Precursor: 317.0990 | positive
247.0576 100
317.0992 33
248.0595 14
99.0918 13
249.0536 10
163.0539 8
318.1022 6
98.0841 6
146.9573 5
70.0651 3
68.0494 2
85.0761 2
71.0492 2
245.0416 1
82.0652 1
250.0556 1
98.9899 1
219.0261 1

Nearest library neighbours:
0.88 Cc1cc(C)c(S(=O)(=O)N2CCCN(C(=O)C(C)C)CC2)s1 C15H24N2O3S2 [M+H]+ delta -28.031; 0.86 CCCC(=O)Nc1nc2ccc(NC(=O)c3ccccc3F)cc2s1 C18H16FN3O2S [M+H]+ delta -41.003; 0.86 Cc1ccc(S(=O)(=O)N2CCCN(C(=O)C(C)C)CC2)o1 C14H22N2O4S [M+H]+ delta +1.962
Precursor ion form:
[M+H]+
Based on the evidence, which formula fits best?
C13H20N2O3S2
Precursor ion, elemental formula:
C13H21N2O3S2+
Which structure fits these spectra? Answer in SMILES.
C1CCN(S(=O)(=O)c2cccs2)CCN1C(=O)C(C)C
Compound:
2-methyl-1-[4-(thiophene-2-sulfonyl)-1,4-diazepan-1-yl]propan-1-one
MS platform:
Bruker timsTOF Pro 2
Energy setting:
20/40/60 eV combined
Collision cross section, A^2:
164.1
